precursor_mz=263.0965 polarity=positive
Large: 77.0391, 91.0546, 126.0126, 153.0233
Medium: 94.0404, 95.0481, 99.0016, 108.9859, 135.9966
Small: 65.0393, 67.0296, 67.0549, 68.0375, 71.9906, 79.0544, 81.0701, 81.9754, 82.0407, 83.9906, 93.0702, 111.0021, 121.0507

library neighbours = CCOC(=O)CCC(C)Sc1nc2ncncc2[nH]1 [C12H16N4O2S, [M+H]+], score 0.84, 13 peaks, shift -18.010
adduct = [M+H]+
candidate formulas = C12H14N4OS (+1.5 ppm), C7H9F3N8 (-3.8 ppm), C13H15N2O2P (+8.0 ppm), C14H12F2N2O (-9.7 ppm); 24 CHNOPSFCl formulas within 10 ppm
formula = C12H14N4OS
precursor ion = C12H15N4OS+
smiles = c1ncc2[nH]c(SCC3CC4CCC3O4)nc2n1
name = 8-[({7-oxabicyclo[2.2.1]heptan-2-yl}methyl)sulfanyl]-7H-purine
instrument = Bruker timsTOF Pro 2
collision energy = 60 eV
ccs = 167.7
